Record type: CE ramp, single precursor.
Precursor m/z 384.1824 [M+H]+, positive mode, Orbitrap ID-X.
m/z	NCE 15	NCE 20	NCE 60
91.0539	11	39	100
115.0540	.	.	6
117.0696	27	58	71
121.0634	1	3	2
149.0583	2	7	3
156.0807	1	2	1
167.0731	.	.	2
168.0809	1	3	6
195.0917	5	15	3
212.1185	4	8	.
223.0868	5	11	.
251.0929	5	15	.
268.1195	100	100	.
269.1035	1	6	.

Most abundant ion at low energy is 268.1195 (C14H14N5O+); at high energy it is 91.0539 (C7H7+).
Formula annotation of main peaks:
268.1195 C14H14N5O+, 251.0929 C14H11N4O+, 117.0696 C9H9+, 91.0539 C7H7+
Empirical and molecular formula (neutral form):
C23H21N5O
Deduced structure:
O=C(NC1CCc2ccccc21)c1nnn(Cc2ccccc2)c1-n1cccc1
